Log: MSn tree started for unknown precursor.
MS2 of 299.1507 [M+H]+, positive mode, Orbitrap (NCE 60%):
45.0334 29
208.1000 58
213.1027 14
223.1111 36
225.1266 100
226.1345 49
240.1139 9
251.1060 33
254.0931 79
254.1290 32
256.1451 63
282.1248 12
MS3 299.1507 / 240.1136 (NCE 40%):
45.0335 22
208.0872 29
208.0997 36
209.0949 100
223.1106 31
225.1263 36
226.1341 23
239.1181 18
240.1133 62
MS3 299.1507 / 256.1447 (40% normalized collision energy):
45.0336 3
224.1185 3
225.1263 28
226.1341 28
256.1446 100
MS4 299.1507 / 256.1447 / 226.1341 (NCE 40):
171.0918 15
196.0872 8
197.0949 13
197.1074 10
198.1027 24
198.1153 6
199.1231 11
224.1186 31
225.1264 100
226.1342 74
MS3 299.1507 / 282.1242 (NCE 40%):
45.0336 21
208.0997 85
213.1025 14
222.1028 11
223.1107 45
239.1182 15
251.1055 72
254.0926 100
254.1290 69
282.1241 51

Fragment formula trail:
C16H19N4O2+, minus C2H5NO gives C14H14N3O+
C16H19N4O2+, minus CHNO gives C15H18N3O+, minus CH2O gives C14H16N3+
C16H19N4O2+, minus H3N gives C16H16N3O2+
{"formula": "C16H18N4O2", "smiles": "COCc1cncc(-c2cnc3c(c2)CCCN3C(N)=O)c1"}
